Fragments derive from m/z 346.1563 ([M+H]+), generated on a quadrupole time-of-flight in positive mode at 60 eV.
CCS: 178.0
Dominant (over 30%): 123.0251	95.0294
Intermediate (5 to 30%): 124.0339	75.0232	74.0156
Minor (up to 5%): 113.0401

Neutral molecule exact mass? 345.1489
Which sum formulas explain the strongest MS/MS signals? 124.0339 C7H5FO+, 123.0251 C7H4FO+, 95.0294 C6H4F+, 75.0232 C6H3+
So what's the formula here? C18H20FN3O3
From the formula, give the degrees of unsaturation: 10
Substructures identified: amide; benzene ring; aryl fluoride
Which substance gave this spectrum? 1-(5-ethyl-1,3-oxazole-4-carbonyl)-4-(4-fluorobenzoyl)-1,4-diazepane
SMILES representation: C1CCN(C(=O)c2ncoc2CC)CCN1C(=O)c1ccc(F)cc1
